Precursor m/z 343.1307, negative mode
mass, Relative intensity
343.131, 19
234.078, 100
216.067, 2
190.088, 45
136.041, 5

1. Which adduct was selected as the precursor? [M-H]-
2. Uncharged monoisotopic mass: 344.1372
3. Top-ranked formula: C18H20N2O5
4. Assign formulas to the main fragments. 234.078 C12H12NO4-; 190.088 C11H12NO2-; 136.041 C7H6NO2-
5. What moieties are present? carboxylic acid; amide; benzene ring; pyrrolidine
6. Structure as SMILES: Cc1noc(C)c1COc1ccccc1C(=O)N1CCC(C(=O)O)C1
7. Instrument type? Bruker timsTOF Pro 2
8. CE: 20 eV
9. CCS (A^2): 180.8
